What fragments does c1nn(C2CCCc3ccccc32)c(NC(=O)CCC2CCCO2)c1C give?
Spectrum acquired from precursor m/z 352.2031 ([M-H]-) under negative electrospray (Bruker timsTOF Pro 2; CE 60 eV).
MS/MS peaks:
mz, Abundance, annotation
96.0574, 100, C4H6N3-
122.0363, 59, C5H4N3O-
150.0676, 15, C7H8N3O-
